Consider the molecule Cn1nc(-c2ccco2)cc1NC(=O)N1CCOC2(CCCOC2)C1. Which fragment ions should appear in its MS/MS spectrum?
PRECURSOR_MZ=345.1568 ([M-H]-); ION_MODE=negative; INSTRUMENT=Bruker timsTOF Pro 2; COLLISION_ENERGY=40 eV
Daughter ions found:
[69.0335] 0.05 = C4H5O-
[96.0810] 0.66 = C6H10N-
[99.0443] 1.00 = C5H7O2-
[108.0812] 0.13 = C7H10N-
[126.0915] 0.03 = C7H12NO-
[138.0920] 0.04 = C8H12NO-
[147.0438] 0.24
[162.0669] 0.75 = C8H8N3O-
[173.0238] 0.03
[188.0464] 0.12 = C9H6N3O2-
[245.1042] 0.05 = C12H13N4O2-
[345.1566] 0.09 = C17H21N4O4-
